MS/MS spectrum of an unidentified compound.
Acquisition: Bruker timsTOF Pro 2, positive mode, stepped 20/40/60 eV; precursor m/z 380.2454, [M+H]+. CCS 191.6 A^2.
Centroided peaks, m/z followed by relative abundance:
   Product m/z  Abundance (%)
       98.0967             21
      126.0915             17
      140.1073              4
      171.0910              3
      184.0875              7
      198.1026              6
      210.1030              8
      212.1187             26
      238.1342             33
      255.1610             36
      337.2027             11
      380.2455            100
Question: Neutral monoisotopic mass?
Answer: 379.2372
Question: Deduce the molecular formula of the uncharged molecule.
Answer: C22H29N5O
Question: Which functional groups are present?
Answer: amide, secondary amine, aniline nitrogen, benzene ring, piperidine
Question: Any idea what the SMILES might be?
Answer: CC1NCCCC1C(=O)N1CCCN(c2ccc(-c3ccccc3)nn2)CC1
Question: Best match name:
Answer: 1-[(2R,3R)-2-methylpiperidine-3-carbonyl]-4-(6-phenylpyridazin-3-yl)-1,4-diazepane
